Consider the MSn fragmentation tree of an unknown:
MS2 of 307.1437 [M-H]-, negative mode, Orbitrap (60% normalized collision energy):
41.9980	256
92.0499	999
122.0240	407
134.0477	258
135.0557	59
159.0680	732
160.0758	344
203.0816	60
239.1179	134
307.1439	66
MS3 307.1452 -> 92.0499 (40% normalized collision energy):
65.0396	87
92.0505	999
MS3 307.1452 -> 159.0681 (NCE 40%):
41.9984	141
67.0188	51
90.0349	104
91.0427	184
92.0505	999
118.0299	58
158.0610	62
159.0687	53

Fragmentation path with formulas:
C19H19N2O2- -(C13H13NO2)-> C6H6N-
C19H19N2O2- -(C9H10NO)-> C10H9NO-
Formula:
C19H20N2O2
What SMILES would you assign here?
CC(NC(=O)c1ccc(NC(=O)C2CC2)cc1)c1ccccc1
